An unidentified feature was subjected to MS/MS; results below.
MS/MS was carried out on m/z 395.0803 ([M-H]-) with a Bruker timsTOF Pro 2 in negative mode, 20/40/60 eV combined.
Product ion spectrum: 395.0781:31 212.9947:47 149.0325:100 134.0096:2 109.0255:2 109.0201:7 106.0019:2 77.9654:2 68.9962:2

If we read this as [M-H]-, the neutral should be 395.0803 + 1.0073 = 396.0876 Da.
formula_candidates=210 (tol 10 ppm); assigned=C17H15F3N4O2S; error=+2.0 ppm; rdbe=11
Interpreting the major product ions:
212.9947 C5H4F3N2O2S-, loss of C12H10N2
149.0325 C5H4F3N2-, loss of C12H10N2O2S
109.0201 C5H2FN2-, loss of C12H12F2N2O2S
Answer: C17H15F3N4O2S, c1cc(C#N)ccc1C1=CCN(S(=O)(=O)c2cn(C)nc2C(F)(F)F)CC1
